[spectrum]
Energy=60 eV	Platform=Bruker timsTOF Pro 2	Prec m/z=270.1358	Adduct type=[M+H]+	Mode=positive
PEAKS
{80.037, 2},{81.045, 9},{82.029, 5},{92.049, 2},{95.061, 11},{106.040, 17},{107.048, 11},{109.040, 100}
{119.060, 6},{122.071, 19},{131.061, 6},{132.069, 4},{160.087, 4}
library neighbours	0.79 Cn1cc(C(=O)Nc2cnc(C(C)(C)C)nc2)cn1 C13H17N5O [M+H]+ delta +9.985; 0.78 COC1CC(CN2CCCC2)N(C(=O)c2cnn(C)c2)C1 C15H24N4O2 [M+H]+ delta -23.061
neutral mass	269.1277
formula	C14H15N5O
fragments	160.087 C9H10N3+, 132.069 C8H8N2+, 131.061 C8H7N2+, 122.071 C6H8N3+, 119.060 C7H7N2+, 109.040 C5H5N2O+, 106.040 C5H4N3+, 81.045 C4H5N2+
smiles	CN(C(=O)c1ccnn1C)c1nc2ccccc2n1C
